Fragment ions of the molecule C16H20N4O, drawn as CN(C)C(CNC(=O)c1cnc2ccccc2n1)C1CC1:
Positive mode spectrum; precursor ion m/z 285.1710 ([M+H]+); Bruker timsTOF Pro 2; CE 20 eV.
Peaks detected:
'285.171' '22' C16H21N4O+
'240.114' '100' C14H14N3O+
'222.103' '8' C14H12N3+
'186.067' '11' C10H8N3O+
'174.066' '6' C9H8N3O+
'157.040' '8' C9H5N2O+
'129.045' '8' C8H5N2+
'67.055' '3' C5H7+
CCS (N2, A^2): 171.0
